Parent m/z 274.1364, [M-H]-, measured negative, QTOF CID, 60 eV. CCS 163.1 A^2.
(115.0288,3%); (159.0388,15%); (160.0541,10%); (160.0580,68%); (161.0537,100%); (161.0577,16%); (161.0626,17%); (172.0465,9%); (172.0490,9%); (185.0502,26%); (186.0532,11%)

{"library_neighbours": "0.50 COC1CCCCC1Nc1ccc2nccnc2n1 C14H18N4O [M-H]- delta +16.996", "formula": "C15H18FN3O", "smiles": "CCN(C)C(=O)C(C)Nc1ccnc2cc(F)ccc12"}
